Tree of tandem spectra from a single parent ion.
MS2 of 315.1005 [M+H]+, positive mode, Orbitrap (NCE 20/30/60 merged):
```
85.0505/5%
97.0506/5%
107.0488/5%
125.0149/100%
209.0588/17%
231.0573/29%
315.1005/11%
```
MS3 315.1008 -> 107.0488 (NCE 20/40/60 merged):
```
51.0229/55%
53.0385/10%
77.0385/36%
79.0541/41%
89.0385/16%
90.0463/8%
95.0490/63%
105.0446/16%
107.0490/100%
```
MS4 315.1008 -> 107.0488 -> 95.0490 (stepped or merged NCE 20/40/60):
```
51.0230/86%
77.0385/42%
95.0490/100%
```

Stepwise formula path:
C16H16ClN4O+ -(C9H9ClN4)-> C7H7O+ -(C)-> C6H7O+
- Formula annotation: C16H15ClN4O
- Proposed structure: Clc1cccc(COc2ccccc2CNc2ncn[nH]2)c1
